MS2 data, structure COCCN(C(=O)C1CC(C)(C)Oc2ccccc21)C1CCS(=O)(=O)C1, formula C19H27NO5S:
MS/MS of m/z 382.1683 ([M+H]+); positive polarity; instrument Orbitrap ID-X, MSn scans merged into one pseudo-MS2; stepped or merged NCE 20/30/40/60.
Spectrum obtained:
above 30% of base peak	161.0961, 107.0491, 194.0847
5-30%	162.0584, 119.0491, 91.0542, 105.0698, 95.0491, 79.0542, 55.0542, 146.0726, 131.0491, 44.0495, 133.0648, 132.0570, 77.0385
